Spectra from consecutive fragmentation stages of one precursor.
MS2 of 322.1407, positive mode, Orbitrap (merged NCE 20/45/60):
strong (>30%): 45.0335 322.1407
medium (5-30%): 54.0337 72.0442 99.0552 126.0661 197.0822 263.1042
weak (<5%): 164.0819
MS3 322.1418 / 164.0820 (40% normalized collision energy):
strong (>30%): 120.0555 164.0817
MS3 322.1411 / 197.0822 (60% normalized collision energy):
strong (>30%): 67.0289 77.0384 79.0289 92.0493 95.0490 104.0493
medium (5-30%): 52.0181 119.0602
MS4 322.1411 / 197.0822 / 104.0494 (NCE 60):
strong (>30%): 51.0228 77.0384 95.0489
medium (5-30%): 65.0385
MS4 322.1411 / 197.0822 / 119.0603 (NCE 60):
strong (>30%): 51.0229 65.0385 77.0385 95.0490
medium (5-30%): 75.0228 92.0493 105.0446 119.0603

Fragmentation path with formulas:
C16H16N7O+, minus C5H7N3O gives C11H9N4+
Adduct: [M+H]+
State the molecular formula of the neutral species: C16H15N7O
Write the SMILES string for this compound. OCCn1cc(Nc2ccc3nnc(-c4ccccc4)n3n2)cn1
